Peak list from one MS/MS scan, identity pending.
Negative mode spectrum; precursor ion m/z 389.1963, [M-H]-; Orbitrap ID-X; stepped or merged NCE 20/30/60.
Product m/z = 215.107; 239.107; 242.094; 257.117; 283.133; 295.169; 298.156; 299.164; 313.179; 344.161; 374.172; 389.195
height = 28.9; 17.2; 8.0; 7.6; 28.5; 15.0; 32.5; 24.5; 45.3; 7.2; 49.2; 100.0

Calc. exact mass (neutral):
390.2042
Q: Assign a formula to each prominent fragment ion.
374.172 C21H26O6-; 313.179 C20H25O3-; 298.156 C19H22O3-
Identify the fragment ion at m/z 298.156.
C19H22O3-
Neutral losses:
CH3 (a methyl radical) to 374.172
Elemental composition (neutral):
C22H30O6
What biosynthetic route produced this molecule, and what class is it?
Terpenoids; Diterpenoids; Abietane diterpenoids
Substructure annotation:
lactone; phenol; methoxy; benzene ring
Enter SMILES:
C1CCC(C)(C)C2C3OC(=O)C12c1c(O)c(O)c(C(C)C)c(OC)c1C3OC
Compound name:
11,12-Dihydroxy-7,14-dimethoxy-8,11,13-abietatrien-20,6-olide
Where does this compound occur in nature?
Salvia rosmarinus, Salvia officinalis
